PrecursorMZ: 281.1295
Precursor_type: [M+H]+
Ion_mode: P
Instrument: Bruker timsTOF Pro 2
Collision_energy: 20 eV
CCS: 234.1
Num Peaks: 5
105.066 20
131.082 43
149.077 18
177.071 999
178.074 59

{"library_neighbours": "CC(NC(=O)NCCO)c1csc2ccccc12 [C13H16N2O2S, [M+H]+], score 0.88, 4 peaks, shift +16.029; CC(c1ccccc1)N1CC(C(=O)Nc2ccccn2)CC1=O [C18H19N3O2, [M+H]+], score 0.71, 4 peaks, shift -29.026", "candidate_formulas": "C14H17FN2O3 (-0.3 ppm), C12H19F3N2S (+0.4 ppm), C9H17F5N2O2 (+4.3 ppm); 23 CHNOPSFCl formulas within 10 ppm", "formula": "C14H17FN2O3", "smiles": "Cc1c(C(C)NC(=O)NCCO)oc2ccc(F)cc12"}
